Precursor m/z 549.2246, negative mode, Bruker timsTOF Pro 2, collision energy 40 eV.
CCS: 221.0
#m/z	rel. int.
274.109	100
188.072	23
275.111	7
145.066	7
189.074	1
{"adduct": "[2M-H]-", "formula": "C15H17NO4", "fragments": "274.109 C15H16NO4-, 188.072 C11H10NO2-, 145.066 C10H9O-", "smiles": "Cc1ccc2c(c1)C=C(C(=O)NC(C)CC(=O)O)CO2"}
